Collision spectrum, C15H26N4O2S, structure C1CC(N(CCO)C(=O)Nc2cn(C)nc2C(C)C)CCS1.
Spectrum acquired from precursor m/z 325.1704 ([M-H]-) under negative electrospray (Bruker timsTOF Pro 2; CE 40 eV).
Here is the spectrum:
high (> 30 %): 96.082, 114.038, 114.092, 142.070 | mid (5–30 %): 68.051, 84.082, 95.026, 138.103, 160.081, 164.083 | low (≤ 5 %): 86.025, 123.079, 130.068, 149.096
Collision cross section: 185.0
